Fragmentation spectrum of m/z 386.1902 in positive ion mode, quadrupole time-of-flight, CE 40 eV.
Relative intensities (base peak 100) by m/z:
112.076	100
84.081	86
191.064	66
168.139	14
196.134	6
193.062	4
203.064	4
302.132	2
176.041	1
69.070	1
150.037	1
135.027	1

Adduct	[M+H]+
Neutral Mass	385.1824
Precursor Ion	C21H28N3O2S+
Diagnostic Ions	84.081 = tetrahydropyridinium (piperidine type)
Formula	C21H27N3O2S
Groups	amide; benzene ring; piperidine; thiazole
Smiles	CCC(C)C(=O)N1CCCC(C(=O)N(C)c2ncc(-c3ccccc3)s2)C1
Name	N-methyl-1-(2-methylbutanoyl)-N-(5-phenyl-1,3-thiazol-2-yl)piperidine-3-carboxamide
